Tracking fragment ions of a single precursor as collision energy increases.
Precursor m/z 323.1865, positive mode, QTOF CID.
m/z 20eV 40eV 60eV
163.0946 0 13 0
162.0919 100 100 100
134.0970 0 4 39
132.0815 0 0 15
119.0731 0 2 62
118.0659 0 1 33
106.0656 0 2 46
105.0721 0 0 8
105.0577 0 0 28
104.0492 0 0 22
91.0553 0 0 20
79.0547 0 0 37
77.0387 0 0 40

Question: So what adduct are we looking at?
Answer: [M+H]+
Question: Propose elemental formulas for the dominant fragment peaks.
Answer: 162.0919 C10H12NO+, 134.0970 C9H12N+, 132.0815 C9H10N+, 119.0731 C8H9N+, 118.0659 C8H8N+, 106.0656 C7H8N+, 105.0577 C7H7N+, 104.0492 C7H6N+
Question: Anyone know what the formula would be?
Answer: C19H22N4O
Question: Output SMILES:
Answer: CCN(C)c1ccc(C(=O)N(CCC#N)Cc2ccccn2)cc1
Question: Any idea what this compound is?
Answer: N-(2-cyanoethyl)-4-[ethyl(methyl)amino]-N-[(pyridin-2-yl)methyl]benzamide
